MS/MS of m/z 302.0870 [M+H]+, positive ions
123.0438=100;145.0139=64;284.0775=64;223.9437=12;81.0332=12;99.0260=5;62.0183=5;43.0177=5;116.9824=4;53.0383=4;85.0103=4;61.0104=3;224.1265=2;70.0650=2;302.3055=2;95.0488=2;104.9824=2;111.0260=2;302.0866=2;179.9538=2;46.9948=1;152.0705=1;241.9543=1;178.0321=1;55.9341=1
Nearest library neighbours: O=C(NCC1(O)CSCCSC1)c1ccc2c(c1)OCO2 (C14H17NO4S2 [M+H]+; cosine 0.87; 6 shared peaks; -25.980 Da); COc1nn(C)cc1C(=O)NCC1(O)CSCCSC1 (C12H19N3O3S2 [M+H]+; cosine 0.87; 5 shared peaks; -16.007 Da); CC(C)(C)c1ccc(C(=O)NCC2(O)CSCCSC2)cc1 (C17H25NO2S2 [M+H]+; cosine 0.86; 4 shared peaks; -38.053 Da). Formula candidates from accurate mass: C7H20N5O2PS2 (+0.4 ppm), C13H19NO3S2 (-3.0 ppm), C12H19Cl2F2NO (-4.8 ppm); 21 CHNOPSFCl formulas within 5 ppm. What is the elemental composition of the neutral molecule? C13H19NO3S2. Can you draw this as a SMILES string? Cc1cc(C(=O)NCC2(O)CSCCSC2)c(C)o1. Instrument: Orbitrap ID-X. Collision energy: merged NCE 15/20/60.
